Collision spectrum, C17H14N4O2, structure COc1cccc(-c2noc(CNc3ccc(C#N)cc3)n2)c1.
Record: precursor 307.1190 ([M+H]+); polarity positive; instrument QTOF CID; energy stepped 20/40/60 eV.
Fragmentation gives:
(77.0387 17)
(92.0257 7)
(102.0344 10)
(104.0497 12)
(107.0490 9)
(131.0608 100)
(149.0713 50)
(177.0662 7)
(307.1194 3)
CCS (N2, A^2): 177.1
